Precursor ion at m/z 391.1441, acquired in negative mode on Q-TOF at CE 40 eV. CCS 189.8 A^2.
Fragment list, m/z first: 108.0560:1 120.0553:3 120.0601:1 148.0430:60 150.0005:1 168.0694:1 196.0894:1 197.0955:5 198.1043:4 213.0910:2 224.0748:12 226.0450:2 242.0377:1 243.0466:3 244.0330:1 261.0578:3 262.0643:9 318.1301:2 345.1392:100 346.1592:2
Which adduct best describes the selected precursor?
[M+HCOO]-
Which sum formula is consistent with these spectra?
C17H22N4O2S
Structural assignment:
Cc1cncc(NCc2cccc(S(=O)(=O)N3CCCCC3)c2)n1
